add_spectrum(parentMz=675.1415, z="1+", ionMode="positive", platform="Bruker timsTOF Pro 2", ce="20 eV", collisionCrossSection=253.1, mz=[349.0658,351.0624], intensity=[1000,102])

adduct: [2M+Na]+
formula: C14H18N2O3S2
